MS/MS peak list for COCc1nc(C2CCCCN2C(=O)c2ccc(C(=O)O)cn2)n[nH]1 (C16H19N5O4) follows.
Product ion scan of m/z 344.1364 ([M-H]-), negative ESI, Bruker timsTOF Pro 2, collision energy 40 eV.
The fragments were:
300.1447,5%
221.1045,6%
214.0995,4%
178.0987,100%
162.0670,4%
151.0746,5%
148.0880,5%
146.0719,10%
132.0572,3%
121.0401,34%
118.0672,3%
103.0417,2%
92.0498,2%
CCS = 203.7
